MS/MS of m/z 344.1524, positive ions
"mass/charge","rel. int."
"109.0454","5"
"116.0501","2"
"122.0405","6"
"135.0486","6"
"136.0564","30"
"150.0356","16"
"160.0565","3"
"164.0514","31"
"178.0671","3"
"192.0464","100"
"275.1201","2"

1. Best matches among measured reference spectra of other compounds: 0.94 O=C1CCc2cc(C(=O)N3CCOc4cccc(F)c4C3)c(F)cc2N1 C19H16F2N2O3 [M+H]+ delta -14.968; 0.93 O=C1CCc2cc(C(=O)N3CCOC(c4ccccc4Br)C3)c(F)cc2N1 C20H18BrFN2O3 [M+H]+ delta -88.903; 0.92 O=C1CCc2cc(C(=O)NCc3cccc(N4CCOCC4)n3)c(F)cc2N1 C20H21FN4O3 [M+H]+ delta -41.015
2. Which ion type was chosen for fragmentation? [M+H]+
3. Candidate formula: C17H18FN5O2
4. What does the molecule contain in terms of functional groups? amide, lactam, benzene ring, pyrrolidine, aryl fluoride
5. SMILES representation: O=C1CCc2cc(C(=O)N3CCCC3Cn3ccnn3)c(F)cc2N1
6. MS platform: Bruker timsTOF Pro 2
7. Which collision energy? 60 eV
8. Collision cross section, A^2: 184.8
